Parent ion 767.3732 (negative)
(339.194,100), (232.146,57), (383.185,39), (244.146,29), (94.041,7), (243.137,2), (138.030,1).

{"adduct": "[2M-H]-", "formula": "C19H24N6O3", "smiles": "C1(c2n[nH]cc2NC(=O)C2CCCC2)CCCN(c2cnc(C(=O)O)cn2)C1", "instrument": "Bruker timsTOF Pro 2", "collision_energy": "60 eV", "ccs": "273.9"}
